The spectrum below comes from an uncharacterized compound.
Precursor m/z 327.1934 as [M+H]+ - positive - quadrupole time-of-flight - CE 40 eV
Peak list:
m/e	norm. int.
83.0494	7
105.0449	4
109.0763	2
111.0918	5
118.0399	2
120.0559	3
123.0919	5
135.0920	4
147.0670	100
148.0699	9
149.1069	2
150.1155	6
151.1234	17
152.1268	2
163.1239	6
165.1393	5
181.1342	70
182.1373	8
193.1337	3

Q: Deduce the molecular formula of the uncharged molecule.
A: C17H22N6O
Q: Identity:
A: 6-methyl-2-({[(2S,3R)-2-(1,3,5-trimethyl-1H-pyrazol-4-yl)oxolan-3-yl]methyl}amino)pyrimidine-4-carbonitrile
Q: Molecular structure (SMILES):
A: c1(C2OCCC2CNc2nc(C)cc(C#N)n2)c(C)nn(C)c1C
